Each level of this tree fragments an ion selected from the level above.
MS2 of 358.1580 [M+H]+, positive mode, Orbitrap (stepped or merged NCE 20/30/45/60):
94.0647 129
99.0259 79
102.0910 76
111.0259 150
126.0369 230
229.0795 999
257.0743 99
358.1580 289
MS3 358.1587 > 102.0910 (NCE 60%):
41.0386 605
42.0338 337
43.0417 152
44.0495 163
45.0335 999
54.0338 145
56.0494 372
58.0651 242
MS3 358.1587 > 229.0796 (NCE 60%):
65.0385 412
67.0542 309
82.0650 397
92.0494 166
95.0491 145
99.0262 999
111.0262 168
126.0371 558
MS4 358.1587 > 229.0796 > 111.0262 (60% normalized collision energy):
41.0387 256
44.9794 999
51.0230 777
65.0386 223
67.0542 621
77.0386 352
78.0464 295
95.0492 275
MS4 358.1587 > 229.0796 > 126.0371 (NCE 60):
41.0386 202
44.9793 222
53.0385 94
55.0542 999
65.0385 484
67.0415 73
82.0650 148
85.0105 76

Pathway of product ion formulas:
C19H24N3O2S+ -(C14H12N2OS)-> C5H12NO+
C19H24N3O2S+ -(C6H11NO2)-> C13H13N2S+ -(C7H5N)-> C6H8NS+
What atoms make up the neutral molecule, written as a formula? C19H23N3O2S
Give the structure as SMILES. CC1CN(C(=O)C2CCCc3sc(Nc4ccccc4)nc32)CCO1
